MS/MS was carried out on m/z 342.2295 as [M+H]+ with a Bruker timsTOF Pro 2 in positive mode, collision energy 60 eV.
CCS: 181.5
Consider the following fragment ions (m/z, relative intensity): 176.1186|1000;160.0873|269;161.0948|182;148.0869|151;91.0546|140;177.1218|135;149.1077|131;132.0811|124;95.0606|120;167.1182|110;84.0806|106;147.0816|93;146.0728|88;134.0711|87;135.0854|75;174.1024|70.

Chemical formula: C19H27N5O. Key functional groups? aniline nitrogen, pyrazole, pyrimidine. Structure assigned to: N-{[(2R,3S)-2-(1-methyl-1H-pyrazol-5-yl)oxan-3-yl]methyl}-5H,6H,7H,8H,9H-cyclohepta[d]pyrimidin-4-amine. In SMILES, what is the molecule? Cn1nccc1C1OCCCC1CNc1ncnc2c1CCCCC2.
